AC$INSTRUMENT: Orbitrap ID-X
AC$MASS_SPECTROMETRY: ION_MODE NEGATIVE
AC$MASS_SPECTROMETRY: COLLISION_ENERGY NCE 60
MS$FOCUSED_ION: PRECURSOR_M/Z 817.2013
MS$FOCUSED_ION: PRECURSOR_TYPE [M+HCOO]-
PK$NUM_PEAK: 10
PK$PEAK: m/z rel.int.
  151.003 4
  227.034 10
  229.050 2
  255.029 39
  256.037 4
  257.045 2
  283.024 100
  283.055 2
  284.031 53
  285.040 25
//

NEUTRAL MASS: 772.2062
PRECURSOR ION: C34H41O23-
FORMULA: C33H40O21
CLASS: Flavonoids
NP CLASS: Shikimates and Phenylpropanoids; Flavonoids
SMILES: O=c1c(OC2OC(CO)C(O)C(O)C2OC2OC(CO)C(O)C(O)C2O)c(-c2ccc(O)cc2)oc2cc(OC3OC(CO)C(O)C(O)C3O)cc(O)c12
NAME: Kaempferol 3-sophoroside-7-glucoside
